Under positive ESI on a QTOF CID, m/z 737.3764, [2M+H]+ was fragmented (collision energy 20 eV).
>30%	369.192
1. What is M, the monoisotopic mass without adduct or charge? 368.1848
2. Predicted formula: C20H24N4O3
